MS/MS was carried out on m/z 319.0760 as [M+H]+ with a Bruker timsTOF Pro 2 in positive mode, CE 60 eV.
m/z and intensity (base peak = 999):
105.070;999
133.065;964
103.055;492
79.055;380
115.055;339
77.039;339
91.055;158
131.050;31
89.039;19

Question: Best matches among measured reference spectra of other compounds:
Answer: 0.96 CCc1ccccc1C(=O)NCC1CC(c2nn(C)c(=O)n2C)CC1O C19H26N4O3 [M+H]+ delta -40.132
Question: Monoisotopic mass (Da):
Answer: 318.0674
Question: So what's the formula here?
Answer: C15H14N2O4S
Question: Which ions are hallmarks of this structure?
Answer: 91.055 = benzyl/tropylium, 77.039 = phenyl
Question: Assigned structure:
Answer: O=C(O)c1csc(CNC(=O)C2OCCc3ccccc32)n1
